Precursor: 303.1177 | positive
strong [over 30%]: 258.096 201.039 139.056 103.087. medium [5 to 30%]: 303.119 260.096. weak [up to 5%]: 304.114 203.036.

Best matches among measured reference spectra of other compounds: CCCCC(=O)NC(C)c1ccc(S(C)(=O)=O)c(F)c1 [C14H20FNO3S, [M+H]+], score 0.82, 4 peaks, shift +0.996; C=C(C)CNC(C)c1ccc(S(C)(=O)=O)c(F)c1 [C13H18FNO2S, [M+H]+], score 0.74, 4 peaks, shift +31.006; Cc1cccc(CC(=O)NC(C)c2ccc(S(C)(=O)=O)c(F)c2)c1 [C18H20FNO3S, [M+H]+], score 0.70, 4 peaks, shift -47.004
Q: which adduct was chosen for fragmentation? [M+H]+
What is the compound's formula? C13H19FN2O3S
Fragmentation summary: 258.096 C12H17FNO2S+; 201.039 C9H10FO2S+; 103.087 C4H11N2O+
Substructure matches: amide; sulfone; secondary amine; benzene ring; aryl fluoride
Structure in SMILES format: CCC(NC(C)c1ccc(S(C)(=O)=O)c(F)c1)C(N)=O
Which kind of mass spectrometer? Bruker timsTOF Pro 2
CE: 20 eV
CCS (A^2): 172.2
